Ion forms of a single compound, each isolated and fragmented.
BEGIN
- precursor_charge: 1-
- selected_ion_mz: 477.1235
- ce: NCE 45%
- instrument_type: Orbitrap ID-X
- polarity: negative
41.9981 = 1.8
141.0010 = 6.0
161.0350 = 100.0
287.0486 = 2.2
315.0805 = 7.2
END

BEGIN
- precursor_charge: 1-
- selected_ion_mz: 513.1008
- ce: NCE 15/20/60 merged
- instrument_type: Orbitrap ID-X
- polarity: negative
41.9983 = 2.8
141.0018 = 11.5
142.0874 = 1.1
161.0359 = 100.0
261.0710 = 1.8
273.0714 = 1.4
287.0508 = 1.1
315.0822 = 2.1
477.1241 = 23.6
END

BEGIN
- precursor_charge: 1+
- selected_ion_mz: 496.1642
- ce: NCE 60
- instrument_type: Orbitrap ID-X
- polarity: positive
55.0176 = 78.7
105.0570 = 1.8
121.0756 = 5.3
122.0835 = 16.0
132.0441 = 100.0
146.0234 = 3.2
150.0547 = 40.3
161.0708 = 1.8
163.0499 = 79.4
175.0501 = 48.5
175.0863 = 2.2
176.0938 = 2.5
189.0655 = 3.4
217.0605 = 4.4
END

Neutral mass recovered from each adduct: 478.1308 from 477.1235 as [M-H]-; 478.1314 from 513.1008 as [M+Cl]-; 478.1304 from 496.1642 as [M+NH4]+.
1. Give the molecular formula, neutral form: C24H22N4O5S
2. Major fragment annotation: from the [M-H]- precursor, 315.0805 C16H15N2O3S-, 141.0010 C6H5O2S-
3. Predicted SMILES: O=S(=O)(Nc1cc(NC(=O)CCn2c(=O)[nH]c(=O)c3ccccc32)ccc1C)c1ccccc1
